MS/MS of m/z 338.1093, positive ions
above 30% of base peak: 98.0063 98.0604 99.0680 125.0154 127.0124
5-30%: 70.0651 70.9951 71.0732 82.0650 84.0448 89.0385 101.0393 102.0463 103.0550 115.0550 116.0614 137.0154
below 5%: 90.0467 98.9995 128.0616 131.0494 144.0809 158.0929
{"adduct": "[M+H]+", "candidate_formulas": "C9H11F4N9O (-0.7 ppm), C16H20ClN3OS (+1.4 ppm), C19H13F2N3O (-1.9 ppm), C9H14F3N9S (-7.3 ppm); 73 CHNOPSFCl formulas within 10 ppm", "formula": "C16H20ClN3OS", "diagnostic_ions": "125.0154 = chlorobenzyl", "groups": "secondary amine; tertiary amine; benzene ring; morpholine; thiazole; aryl chloride", "smiles": "CN1CCOC(C(NCc2cscn2)c2ccc(Cl)cc2)C1", "instrument": "Bruker timsTOF Pro 2", "collision_energy": "60 eV", "ccs": "177.7"}
